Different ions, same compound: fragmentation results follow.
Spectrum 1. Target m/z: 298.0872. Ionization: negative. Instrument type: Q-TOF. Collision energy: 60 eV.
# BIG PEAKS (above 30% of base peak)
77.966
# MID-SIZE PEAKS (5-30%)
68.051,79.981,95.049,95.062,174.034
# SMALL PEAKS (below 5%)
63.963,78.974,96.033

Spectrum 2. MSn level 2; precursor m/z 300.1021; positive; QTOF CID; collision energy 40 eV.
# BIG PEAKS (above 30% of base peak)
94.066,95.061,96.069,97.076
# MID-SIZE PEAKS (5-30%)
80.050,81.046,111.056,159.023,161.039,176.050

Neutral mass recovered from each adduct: 299.0945 from 298.0872 as [M-H]-, 299.0948 from 300.1021 as [M+H]+.
{"formula": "C12H17N3O4S", "fragments": "from the [M-H]- precursor, 174.034 C5H8N3O2S-; 95.062 C5H7N2-; 95.049 C6H7O-; 79.981 H2NO2S-; 77.966 NO2S-", "smiles": "Cc1cnn(C)c1S(=O)(=O)N1CC2(C)CC1(C(=O)O)C2"}
